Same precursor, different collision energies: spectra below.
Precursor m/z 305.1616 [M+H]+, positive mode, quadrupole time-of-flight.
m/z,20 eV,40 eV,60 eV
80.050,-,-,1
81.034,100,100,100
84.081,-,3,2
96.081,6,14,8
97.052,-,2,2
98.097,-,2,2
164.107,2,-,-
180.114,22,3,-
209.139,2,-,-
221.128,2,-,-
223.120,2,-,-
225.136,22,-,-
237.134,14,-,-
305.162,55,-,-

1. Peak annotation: 237.134 C11H17N4O2+, 225.136 C10H17N4O2+, 180.114 C9H14N3O+, 96.081 C6H10N+, 81.034 C5H5O+
2. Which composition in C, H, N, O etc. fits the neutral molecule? C15H20N4O3
3. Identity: 3-{[(furan-2-yl)methyl]amino}-1-[(3-methyl-1,2,4-oxadiazol-5-yl)methyl]azepan-2-one
4. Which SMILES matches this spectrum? Cc1noc(CN2CCCCC(NCc3ccco3)C2=O)n1
